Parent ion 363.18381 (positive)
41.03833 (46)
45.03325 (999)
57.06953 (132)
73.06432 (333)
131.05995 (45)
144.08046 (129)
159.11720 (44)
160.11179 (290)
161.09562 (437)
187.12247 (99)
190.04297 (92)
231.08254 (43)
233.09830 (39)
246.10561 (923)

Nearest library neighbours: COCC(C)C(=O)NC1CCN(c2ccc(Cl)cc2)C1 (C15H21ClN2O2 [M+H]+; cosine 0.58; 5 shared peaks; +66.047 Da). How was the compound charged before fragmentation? [M+H]+. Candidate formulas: C13H27ClN8S (-0.7 ppm), C17H31Cl2F3 (+2.9 ppm), C18H26N4O2S (-3.1 ppm); 34 CHNOPSFCl formulas within 5 ppm. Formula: C18H26N4O2S. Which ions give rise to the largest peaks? 246.10561 C13H16N3S+, 73.06432 C4H9O+, 57.06953 C4H9+, 45.03325 C2H5O+, 41.03833 C3H5+. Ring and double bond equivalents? 8. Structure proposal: n1nc(-c2ccc(C(C)(C)C)cc2)n(CCCOC)c1SCC(N)=O. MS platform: Orbitrap ID-X. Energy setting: 60% (normalized).
